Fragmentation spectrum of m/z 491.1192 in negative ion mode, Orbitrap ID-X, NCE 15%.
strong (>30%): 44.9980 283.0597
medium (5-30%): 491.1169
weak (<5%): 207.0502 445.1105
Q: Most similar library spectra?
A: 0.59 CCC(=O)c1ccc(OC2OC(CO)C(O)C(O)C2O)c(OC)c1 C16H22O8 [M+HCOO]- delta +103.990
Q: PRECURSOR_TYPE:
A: [M+HCOO]-
Q: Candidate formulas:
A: C17H27N4O4PS2 (-0.3 ppm), C11H26F3N4O7PS (-0.4 ppm), C22H22O10 (-0.7 ppm), C18H33Cl2O4PS (-1.0 ppm), C17H24F5N2O2PS (-1.4 ppm); 154 CHNOPSFCl formulas within 5 ppm
Q: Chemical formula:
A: C22H22O10
Q: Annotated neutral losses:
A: CH2O2 (formic acid from the adduct) to 445.1105
Q: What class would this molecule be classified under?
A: Furanoisoflavonoids
Q: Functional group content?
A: alcohol; glycoside; benzene ring
Q: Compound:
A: Trifolirhizin
Q: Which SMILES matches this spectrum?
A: OCC1OC(Oc2ccc3c(c2)OCC2c4cc5c(cc4OC32)OCO5)C(O)C(O)C1O
